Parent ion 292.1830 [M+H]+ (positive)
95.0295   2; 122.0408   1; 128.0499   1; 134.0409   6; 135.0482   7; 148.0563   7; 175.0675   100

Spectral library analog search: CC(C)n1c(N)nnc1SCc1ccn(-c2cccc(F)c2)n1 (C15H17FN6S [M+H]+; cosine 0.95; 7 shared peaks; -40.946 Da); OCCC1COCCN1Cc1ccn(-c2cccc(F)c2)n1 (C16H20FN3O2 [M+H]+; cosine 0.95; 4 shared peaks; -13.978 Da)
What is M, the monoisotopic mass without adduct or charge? 291.1747
Give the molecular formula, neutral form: C16H22FN3O
Report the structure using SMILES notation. c1ccc(F)cc1-n1ccc(CNC(CC)(CC)CO)n1
Instrument: Bruker timsTOF Pro 2
CE: 40 eV
CCS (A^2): 172.2
